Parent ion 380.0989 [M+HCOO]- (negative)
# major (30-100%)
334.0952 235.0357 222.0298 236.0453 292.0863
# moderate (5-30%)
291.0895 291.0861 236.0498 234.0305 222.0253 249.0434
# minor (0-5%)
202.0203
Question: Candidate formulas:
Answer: C13H17F3N3O2P (-1.0 ppm), C14H19F2NO4S (+1.2 ppm), C15H12F3N5O (+3.9 ppm), C12H22ClF3NO2P (-6.5 ppm), C9H22FN3O5S2 (+6.6 ppm); 70 CHNOPSFCl formulas within 10 ppm
Question: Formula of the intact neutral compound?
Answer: C15H12F3N5O
Question: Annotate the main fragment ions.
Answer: 334.0952 C15H11F3N5O-; 291.0861 C14H10F3N4-; 236.0453 C11H5F3N3-
Question: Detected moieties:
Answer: amide, secondary amine, nitrile, benzene ring, pyridine, piperazine, aryl fluoride
Question: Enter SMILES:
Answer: N#Cc1cnc2c(F)c(F)c(F)cc2c1N1CCNC(C(N)=O)C1
Question: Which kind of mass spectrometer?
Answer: Bruker timsTOF Pro 2
Question: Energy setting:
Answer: stepped 20/40/60 eV
Question: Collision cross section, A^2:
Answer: 178.8
